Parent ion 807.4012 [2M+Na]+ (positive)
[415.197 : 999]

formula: C20H24N8O
fragments: 415.197 C20H24N8NaO+
instrument: Bruker timsTOF Pro 2
collision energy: 40 eV
ccs: 276.0
